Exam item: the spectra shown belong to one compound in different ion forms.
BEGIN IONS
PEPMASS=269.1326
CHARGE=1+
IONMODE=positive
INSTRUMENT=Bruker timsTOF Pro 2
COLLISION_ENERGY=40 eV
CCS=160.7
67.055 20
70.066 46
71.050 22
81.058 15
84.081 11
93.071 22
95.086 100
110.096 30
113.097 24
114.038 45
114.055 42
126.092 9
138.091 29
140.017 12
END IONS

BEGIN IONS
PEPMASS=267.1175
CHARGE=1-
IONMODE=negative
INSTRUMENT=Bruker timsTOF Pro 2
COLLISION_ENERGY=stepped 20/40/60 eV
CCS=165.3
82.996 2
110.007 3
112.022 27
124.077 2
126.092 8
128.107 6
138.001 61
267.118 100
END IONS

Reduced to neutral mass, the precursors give 268.1253 from 269.1326 as [M+H]+; 268.1248 from 267.1175 as [M-H]-.
Q: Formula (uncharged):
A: C13H20N2O2S
Q: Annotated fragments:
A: from the [M+H]+ precursor, 114.055 C5H8NO2+, 114.038 C5H8NS+, 110.096 C7H12N+, 95.086 C7H11+, 70.066 C4H8N+
Q: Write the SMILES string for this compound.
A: Cc1cscc1NC(=O)N1CCCC1CCCO
